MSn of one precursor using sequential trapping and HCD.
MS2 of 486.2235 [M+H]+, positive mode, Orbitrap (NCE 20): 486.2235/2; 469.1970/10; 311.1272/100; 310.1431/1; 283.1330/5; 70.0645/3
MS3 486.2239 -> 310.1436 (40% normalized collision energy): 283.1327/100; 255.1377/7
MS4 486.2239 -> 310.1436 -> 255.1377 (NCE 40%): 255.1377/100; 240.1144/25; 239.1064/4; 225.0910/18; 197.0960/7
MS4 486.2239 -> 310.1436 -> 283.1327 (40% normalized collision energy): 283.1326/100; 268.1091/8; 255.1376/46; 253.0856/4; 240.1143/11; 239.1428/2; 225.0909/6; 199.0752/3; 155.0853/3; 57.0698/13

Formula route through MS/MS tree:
C25H32N3O7+ -(C6H12N2O4)-> C19H20NO3+ -(C2HNO)-> C17H19O2+
C25H32N3O7+ -(C6H12N2O4)-> C19H20NO3+ -(CHN)-> C18H19O3+
Q: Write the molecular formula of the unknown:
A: C25H31N3O7
Q: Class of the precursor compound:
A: Phenylpropanoids and polyketides / Coumarins and derivatives
Q: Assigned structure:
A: c1(C(C)(C)C)coc2c(C)c3oc(=O)c(CC(=O)NC(CCCNC(N)=O)C(=O)O)c(C)c3cc12
Q: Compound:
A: EiM07-29236
